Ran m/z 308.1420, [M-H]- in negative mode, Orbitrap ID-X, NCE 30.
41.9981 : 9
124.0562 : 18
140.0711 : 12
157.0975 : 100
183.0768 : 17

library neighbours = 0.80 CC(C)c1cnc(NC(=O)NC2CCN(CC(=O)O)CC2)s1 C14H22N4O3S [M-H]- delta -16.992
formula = C15H20FN3O3
fragments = 183.0768 C8H11N2O3-; 157.0975 C7H13N2O2-; 124.0562 C7H7FN-
diagnostic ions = 41.9981 = cyanate
smiles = Cc1cc(F)cc(NC(=O)NC2CCN(CC(=O)O)CC2)c1
